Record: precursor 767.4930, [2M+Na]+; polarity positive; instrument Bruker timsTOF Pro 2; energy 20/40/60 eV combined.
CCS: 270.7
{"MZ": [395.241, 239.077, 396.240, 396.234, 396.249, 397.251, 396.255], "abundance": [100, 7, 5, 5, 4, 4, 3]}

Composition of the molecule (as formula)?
C21H32N4O2
Which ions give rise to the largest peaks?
395.241 C21H32N4NaO2+
